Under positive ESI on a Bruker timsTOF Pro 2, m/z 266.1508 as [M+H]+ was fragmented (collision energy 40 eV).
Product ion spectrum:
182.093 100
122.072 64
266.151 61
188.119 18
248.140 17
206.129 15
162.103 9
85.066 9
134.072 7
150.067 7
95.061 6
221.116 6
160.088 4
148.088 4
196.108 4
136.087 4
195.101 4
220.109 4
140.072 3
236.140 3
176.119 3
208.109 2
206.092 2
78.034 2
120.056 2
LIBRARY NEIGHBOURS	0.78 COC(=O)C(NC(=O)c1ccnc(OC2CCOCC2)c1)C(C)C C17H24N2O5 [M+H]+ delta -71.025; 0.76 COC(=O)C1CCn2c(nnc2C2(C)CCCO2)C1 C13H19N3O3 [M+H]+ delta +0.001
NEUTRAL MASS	265.1426
FORMULA	C13H19N3O3
RDBE	6
SMILES	COC(=O)C1CCn2c(nnc2C2CCCCO2)C1
